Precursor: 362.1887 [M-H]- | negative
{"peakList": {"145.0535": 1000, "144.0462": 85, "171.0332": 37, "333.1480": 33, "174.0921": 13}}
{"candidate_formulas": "C22H25N3O2 (+3.6 ppm), C11H25N9O5 (-5.2 ppm), C17H26ClN7 (+5.9 ppm), C17H23F2N7 (-6.4 ppm); 40 CHNOPSFCl formulas within 10 ppm", "formula": "C22H25N3O2", "smiles": "CCOc1cccc2[nH]cc(CC(=O)NCC3(c4ccccn4)CCC3)c12", "instrument": "Bruker timsTOF Pro 2", "collision_energy": "40 eV", "ccs": "183.1"}
